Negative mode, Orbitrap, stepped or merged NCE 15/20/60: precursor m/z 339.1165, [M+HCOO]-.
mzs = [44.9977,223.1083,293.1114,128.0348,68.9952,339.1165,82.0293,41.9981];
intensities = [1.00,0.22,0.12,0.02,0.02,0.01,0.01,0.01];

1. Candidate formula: C12H17F3N2O3
2. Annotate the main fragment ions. 293.1114 C12H16F3N2O3-; 223.1083 C11H15N2O3-
3. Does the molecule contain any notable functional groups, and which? amide; lactam; morpholine; trifluoromethyl
4. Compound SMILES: C1(C(F)(F)F)CN(C(=O)C2CCC(=O)N2)CC(C)(C)O1
